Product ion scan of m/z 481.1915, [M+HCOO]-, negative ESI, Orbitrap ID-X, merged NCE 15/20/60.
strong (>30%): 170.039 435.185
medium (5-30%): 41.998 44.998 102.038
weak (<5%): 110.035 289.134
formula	C24H28N4O2S
fragments	435.185 C24H27N4O2S-; 170.039 C6H8N3OS-; 102.038 C4H8NS-
smiles	CC(C)c1ccc(C(=O)NC(Cc2ccccc2)c2nnc(N3CCSCC3)o2)cc1
